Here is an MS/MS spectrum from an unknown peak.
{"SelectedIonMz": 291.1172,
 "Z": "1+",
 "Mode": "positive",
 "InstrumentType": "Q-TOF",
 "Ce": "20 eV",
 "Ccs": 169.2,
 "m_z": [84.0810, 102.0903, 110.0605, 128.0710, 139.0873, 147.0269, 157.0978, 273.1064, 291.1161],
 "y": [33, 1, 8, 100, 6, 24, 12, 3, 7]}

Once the [M+H]+ adduct is accounted for, M = 291.1172 - 1.0073 = 290.1099 Da.
Accurate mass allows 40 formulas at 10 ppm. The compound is C15H18N2O2S (+3.5 ppm, 8 rings plus double bonds).
Sub-formulas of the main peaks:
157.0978 C7H13N2O2+, loss of C8H6S
147.0269 C9H7S+, loss of C6H12N2O2
128.0710 C6H10NO2+, loss of C9H9NS
110.0605 C6H8NO+, loss of C9H11NOS
84.0810 C5H10N+, loss of C10H9NO2S
Observed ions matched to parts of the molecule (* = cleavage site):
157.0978 *CNC(=O)N1CCC(C)(O)C1
147.0269 *Cc1cc2ccccc2s1
128.0710 *C(=O)N1CCC(C)(O)C1
110.0605 *C(=O)N1CCC(*)(C)C1
The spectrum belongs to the C15H18N2O2S compound CC1(O)CCN(C(=O)NCc2cc3ccccc3s2)C1.
